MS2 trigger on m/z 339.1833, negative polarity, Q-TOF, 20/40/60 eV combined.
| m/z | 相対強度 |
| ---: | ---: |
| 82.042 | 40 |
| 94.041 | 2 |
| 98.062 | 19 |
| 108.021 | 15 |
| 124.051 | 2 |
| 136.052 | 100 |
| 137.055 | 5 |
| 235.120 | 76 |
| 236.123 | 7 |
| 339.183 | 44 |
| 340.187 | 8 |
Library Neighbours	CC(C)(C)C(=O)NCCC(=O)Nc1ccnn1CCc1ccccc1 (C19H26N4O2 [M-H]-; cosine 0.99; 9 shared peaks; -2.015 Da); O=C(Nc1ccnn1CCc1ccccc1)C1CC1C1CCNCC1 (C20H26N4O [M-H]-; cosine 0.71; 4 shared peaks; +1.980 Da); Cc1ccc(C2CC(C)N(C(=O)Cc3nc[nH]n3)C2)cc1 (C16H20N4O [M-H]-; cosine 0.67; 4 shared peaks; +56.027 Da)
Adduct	[M-H]-
Neutral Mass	340.1899
Formula	C19H24N4O2
Fragments	235.120 C11H15N4O2-; 136.052 C6H6N3O-; 108.021 C4H2N3O-; 98.062 C5H8NO-; 82.042 C3H4N3-
Smiles	C(Cn1nccc1NC(=O)CCNC(=O)C1CC1C)c1ccccc1
